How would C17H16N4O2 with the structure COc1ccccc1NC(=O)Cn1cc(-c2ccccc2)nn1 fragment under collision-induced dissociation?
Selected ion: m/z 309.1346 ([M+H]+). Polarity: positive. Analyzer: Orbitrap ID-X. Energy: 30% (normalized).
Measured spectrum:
136.0756:100%; 164.0706:59%; 309.1350:44%; 108.0442:35%; 123.0677:27%; 165.0785:25%; 124.0756:24%; 132.0443:24%; 224.1072:24%; 121.0647:23%; 158.0712:18%; 134.0599:16%; 130.0651:14%; 122.0599:12%; 146.0711:10%; 133.0521:10%; 236.1071:8%; 91.0541:8%; 148.0756:7%; 160.0869:6%
